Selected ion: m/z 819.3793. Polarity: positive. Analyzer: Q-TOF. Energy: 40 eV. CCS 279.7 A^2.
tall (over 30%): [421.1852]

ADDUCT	[2M+Na]+
FORMULA	C21H26N4O4
